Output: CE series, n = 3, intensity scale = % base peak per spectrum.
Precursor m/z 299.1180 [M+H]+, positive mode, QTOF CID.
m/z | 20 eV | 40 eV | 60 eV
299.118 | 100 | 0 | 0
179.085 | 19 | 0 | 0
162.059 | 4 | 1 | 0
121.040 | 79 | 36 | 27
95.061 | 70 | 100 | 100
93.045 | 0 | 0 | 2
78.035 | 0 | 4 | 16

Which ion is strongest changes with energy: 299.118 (C12H19N4O3S+) at the low end, 95.061 (C5H7N2+) at the high end.
1. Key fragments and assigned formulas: 179.085 C6H15N2O2S+, 121.040 C6H5N2O+, 95.061 C5H7N2+, 78.035 C5H4N+
2. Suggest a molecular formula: C12H18N4O3S
3. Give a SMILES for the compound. O=S(C)(=O)N1CCC(NC(=O)Nc2ccncc2)CC1
